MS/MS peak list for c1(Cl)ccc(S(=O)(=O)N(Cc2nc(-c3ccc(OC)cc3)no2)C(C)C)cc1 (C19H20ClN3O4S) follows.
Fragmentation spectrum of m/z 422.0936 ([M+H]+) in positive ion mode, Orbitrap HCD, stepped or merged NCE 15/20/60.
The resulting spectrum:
(100.0866,0.08); (120.0567,0.02); (129.0100,0.12); (139.0056,0.39); (148.0516,0.04); (148.0633,0.04); (148.0879,0.15); (149.0709,0.04) "C8H9N2O+"; (174.9615,0.52) "C6H4ClO2S+"; (175.0503,0.04) "C9H7N2O2+"; (190.0611,0.08); (203.9879,0.20) "C7H7ClNO2S+"; (205.0844,0.07) "C10H11N3O2+"; (232.1079,0.04) "C12H14N3O2+"; (246.0348,0.26) "C10H13ClNO2S+"; (247.1313,1.00)
